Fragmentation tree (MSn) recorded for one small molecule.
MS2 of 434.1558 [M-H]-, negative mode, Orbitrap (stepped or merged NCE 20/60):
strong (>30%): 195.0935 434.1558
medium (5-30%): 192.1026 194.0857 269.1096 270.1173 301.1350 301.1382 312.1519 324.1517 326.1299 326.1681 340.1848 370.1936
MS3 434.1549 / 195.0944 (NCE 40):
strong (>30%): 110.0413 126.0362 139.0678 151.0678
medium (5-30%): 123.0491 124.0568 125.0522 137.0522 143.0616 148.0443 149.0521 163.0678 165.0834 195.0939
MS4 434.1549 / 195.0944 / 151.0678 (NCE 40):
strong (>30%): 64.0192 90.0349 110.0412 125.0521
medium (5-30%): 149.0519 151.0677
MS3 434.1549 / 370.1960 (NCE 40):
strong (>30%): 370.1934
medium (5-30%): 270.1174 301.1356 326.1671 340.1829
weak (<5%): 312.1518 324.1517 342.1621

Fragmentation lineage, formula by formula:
C21H25FN3O4S-, minus C11H13NO3S gives C10H12FN2O-, minus C2H4O gives C8H8FN2-
Which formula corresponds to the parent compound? C21H26FN3O4S. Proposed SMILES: CCN(CC)C(=O)c1ccc(S(=O)(=O)Nc2cc(F)cc(N3CCOCC3)c2)cc1.
